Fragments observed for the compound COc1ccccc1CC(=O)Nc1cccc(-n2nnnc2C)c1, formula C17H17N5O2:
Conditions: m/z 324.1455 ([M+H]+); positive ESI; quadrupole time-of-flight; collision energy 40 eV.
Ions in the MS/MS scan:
**> 30 %** 91.055 / 121.065 / 148.087
**5–30 %** 80.050 / 93.071 / 107.061 / 133.064 / 174.067
**≤ 5 %** 131.061 / 180.081 / 181.088 / 281.129
